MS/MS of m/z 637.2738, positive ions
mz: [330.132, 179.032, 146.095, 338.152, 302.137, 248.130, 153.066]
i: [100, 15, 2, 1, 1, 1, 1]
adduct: [2M+Na]+
neutral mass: 307.1420
formula: C16H21NO5
groups: carboxylic acid, amide, methoxy, pyrrolidine, furan
smiles: COCc1ccc(C(=O)N2C(C(=O)O)CC3CCCCC32)o1
instrument: Bruker timsTOF Pro 2
collision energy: 60 eV
ccs: 245.1
